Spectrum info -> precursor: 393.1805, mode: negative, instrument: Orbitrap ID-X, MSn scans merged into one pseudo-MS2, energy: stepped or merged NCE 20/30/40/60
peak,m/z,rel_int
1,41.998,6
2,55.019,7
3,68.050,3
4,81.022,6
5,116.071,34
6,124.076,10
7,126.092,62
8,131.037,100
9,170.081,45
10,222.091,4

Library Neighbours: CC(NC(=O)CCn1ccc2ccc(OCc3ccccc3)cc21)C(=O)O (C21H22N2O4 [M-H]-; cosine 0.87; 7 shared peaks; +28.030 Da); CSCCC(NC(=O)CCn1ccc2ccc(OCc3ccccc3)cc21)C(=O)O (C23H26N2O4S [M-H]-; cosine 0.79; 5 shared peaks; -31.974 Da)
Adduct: [M-H]-
Candidate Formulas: C11H23F5N8O2 (+3.5 ppm), C23H26N2O4 (-3.8 ppm), C18H29ClF6 (+4.0 ppm); 45 CHNOPSFCl formulas within 5 ppm
Formula: C23H26N2O4
Class: Organic acids and derivatives > Carboxylic acids and derivatives > Amino acids, peptides, and analogues
Smiles: CC(C)C(NC(=O)CCn1ccc2cc(OCc3ccccc3)ccc21)C(=O)O
